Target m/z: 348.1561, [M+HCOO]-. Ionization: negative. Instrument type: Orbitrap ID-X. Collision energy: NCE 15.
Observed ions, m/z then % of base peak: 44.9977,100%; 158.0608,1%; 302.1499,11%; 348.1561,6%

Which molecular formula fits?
C16H21N3O3
Formula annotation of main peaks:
302.1499 C16H20N3O3-
What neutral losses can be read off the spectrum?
CH2O2 (formic acid from the adduct) to 302.1499
Report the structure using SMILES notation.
O=C(NCC1CCCO1)NC1CC(=O)N(c2ccccc2)C1
